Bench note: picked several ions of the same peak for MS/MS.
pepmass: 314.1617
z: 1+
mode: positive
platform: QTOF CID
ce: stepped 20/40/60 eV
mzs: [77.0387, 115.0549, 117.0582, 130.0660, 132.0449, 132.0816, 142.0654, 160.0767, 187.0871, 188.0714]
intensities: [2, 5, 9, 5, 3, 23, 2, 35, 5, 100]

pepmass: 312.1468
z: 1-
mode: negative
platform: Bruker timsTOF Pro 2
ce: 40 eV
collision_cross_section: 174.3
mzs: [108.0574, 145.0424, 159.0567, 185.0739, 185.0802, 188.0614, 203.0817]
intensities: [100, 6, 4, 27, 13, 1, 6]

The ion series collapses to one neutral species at 313.1544 from 314.1617 as [M+H]+; 313.1541 from 312.1468 as [M-H]-.
- Provide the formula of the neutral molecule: C16H19N5O2
- Which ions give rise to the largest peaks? from the [M+H]+ precursor, 188.0714 C11H10NO2+; 160.0767 C10H10NO+; 132.0816 C9H10N+; 130.0660 C9H8N+; 117.0582 C8H7N+
- SMILES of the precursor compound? Cc1nnc(C(C)NC(=O)c2ccccc2N2CCCC2=O)[nH]1
- Assigned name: N-[1-(5-methyl-4H-1,2,4-triazol-3-yl)ethyl]-2-(2-oxopyrrolidin-1-yl)benzamide
